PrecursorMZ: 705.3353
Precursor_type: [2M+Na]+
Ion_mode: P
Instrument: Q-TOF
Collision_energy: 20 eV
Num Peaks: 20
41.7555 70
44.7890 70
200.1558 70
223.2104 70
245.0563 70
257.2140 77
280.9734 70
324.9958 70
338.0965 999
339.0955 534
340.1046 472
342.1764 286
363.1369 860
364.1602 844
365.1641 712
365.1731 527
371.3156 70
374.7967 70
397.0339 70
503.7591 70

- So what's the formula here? C19H23N3O3
- Annotated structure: COc1ccccc1C1CC1C(=O)N1CCCC(c2nc(C)no2)C1
- State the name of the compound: 1-[(1R,2R)-2-(2-methoxyphenyl)cyclopropanecarbonyl]-3-(3-methyl-1,2,4-oxadiazol-5-yl)piperidine
